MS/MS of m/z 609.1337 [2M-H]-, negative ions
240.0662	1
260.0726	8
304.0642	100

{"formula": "C15H12FNO5", "fragments": "260.0726 C14H11FNO3-", "smiles": "O=C(O)c1ccc(CNC(=O)C2Cc3cccc(F)c3O2)o1", "instrument": "Bruker timsTOF Pro 2", "collision_energy": "20 eV", "ccs": "238.8"}
